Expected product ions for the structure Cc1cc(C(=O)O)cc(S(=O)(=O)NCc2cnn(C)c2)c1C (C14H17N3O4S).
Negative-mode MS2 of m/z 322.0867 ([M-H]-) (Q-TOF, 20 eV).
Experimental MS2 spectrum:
major (over 30%) at m/z 184.044 278.097 322.088.
moderate (5 to 30%) at m/z 174.034.
Collision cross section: 172.4
